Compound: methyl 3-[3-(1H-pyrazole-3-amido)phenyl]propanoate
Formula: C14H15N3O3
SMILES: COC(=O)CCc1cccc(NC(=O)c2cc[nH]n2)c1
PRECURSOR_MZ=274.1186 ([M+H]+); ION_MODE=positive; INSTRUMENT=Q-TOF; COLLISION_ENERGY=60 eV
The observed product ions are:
strong (>30%): 95.024 [C4H3N2O+]
medium (5-30%): 103.055 [C8H7+] 77.039 [C6H5+]
weak (<5%): 148.077 [C9H10NO+]
